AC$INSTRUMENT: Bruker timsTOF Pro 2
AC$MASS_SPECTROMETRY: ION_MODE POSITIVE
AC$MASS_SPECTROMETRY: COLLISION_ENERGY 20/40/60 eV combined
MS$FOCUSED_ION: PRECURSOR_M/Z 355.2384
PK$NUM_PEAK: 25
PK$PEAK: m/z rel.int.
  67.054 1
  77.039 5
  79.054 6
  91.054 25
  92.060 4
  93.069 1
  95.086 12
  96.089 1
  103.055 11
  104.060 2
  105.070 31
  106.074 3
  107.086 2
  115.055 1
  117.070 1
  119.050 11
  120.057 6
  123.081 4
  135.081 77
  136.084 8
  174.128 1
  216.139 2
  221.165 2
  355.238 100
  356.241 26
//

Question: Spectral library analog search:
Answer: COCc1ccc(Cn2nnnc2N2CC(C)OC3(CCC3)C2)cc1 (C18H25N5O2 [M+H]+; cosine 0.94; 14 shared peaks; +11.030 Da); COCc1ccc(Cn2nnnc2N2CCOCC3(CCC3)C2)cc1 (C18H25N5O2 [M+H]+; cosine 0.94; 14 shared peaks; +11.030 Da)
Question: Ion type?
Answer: [M+H]+
Question: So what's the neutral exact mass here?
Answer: 354.2307
Question: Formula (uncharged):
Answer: C22H30N2O2
Question: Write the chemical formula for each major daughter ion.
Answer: 135.081 C9H11O+; 105.070 C8H9+; 103.055 C8H7+; 95.086 C7H11+; 91.054 C7H7+
Question: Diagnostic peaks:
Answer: 91.054 = benzyl/tropylium, 77.039 = phenyl
Question: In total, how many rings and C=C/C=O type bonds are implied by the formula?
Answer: 9
Question: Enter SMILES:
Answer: COCc1ccc(CN2CC3CC2C3NC(=O)C23CCC(CC2)C3)cc1
